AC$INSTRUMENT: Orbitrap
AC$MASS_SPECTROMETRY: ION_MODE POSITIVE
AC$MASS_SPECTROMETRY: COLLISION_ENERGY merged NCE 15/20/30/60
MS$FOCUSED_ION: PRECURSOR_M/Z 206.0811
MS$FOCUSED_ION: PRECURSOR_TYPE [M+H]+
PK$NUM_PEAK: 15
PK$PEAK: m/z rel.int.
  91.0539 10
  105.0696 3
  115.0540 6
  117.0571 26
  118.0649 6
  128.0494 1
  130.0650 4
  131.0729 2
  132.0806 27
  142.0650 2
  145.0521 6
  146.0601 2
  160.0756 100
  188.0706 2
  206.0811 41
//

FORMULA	C11H11NO3
NEUTRAL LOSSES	CH2O2 (formic acid (or H2O + CO)) to 160.0756
DIAGNOSTIC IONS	91.0539 = benzyl/tropylium
GROUPS	carboxylic acid; lactam; benzene ring
SMILES	N1(C)C(=O)CC(C(=O)O)c2ccccc21
